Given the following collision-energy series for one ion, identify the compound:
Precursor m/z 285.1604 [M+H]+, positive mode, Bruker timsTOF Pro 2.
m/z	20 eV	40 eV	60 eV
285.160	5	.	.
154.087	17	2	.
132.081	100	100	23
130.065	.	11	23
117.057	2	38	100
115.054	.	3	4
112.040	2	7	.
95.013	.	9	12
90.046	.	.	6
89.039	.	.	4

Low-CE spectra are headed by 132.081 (C9H10N+); high-CE spectra are headed by 117.057 (C8H7N+).
Predicted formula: C17H20N2O2. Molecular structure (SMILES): CC(C)N(C(=O)c1ccoc1)C1CCCc2cccnc21.
